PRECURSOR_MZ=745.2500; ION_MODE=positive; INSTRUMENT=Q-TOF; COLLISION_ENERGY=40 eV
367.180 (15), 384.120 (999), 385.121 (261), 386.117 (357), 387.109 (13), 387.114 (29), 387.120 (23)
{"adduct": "[2M+Na]+", "formula": "C17H20ClN5O2"}
